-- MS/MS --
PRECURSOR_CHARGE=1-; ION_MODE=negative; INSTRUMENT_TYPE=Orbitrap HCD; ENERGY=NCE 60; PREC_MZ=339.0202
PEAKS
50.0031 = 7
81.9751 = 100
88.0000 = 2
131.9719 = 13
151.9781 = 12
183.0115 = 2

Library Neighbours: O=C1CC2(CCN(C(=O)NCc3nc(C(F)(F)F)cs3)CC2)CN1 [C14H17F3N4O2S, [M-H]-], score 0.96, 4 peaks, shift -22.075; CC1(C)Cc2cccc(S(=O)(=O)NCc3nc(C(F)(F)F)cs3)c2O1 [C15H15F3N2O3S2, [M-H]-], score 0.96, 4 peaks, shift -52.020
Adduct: [M-H]-
Neutral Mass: 340.0276
Formula: C10H11F3N4O2S2
Fragments: 151.9781 C4HF3NS-; 131.9719 C4F2NS-; 81.9751 C3NS-
Groups: sulfonamide, pyrazole, thiazole, trifluoromethyl
Smiles: Cc1cnn(C)c1S(=O)(=O)NCc1nc(C(F)(F)F)cs1
